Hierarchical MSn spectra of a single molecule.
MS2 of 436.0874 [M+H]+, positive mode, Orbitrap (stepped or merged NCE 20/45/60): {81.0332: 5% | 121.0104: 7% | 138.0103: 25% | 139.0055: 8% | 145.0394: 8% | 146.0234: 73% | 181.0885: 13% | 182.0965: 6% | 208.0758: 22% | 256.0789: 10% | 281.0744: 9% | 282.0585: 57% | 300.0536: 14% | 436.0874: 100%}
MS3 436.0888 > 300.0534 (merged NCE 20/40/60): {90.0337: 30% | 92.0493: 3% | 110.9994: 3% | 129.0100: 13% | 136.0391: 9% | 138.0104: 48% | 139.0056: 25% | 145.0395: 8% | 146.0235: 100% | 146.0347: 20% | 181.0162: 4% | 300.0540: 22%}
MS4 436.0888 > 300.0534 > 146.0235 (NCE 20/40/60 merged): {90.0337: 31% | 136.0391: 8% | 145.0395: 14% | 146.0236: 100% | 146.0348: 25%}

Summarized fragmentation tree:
C23H19ClN3O2S+ -(C8H8S)-> C15H11ClN3O2+ -(C7H7ClN2)-> C8H4NO2+
- Determine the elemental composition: C23H18ClN3O2S
- Please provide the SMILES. O=C(NN=Cc1ccc(Cl)cc1)c1ccc(N2C(=O)CSC2c2ccccc2)cc1
